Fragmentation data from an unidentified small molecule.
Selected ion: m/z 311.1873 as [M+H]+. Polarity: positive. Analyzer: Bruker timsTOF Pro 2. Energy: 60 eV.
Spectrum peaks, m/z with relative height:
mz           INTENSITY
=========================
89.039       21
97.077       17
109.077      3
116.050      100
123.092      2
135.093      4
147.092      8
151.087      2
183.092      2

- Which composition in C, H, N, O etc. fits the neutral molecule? C18H22N4O
- Structure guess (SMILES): C1C(OC)CN(Cc2ccc(C#N)cc2)C1c1nc(C)c(C)[nH]1
